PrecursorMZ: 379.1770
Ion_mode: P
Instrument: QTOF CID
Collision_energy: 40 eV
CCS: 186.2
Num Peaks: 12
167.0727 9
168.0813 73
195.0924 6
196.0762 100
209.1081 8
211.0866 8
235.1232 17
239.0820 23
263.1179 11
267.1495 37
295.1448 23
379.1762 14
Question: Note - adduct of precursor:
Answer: [M+H]+
Question: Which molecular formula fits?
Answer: C21H22N4O3
Question: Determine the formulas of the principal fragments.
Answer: 267.1495 C17H19N2O+; 196.0762 C13H10NO+; 168.0813 C12H10N+
Question: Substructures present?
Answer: amide; methoxy; benzene ring; pyridine; pyrrolidine
Question: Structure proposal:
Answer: COC1CC(c2nnc(C)o2)N(C(=O)c2cc(C3CC3)nc3ccccc23)C1
